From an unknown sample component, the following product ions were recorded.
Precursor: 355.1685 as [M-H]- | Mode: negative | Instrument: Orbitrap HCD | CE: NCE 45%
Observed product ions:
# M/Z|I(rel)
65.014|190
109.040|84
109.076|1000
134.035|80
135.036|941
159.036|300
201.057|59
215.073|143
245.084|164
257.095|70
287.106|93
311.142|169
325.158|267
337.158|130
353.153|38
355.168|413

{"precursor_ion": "C18H20FN6O-", "fragments": "325.158 C17H18FN6-, 311.142 C16H16FN6-, 215.073 C11H8FN4-", "formula": "C18H21FN6O", "rdbe": "11", "smiles": "OCCNc1nc(NC2CCCC2)nc2c1cnn2-c1ccc(F)cc1"}
